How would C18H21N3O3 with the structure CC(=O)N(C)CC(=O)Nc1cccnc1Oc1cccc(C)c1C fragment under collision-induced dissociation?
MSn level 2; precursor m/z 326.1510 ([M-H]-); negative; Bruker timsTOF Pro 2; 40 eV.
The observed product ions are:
[108.034]=45 (C5H4N2O-)
[121.067]=22 (C8H9O-)
[213.103]=100 (C13H13N2O-)
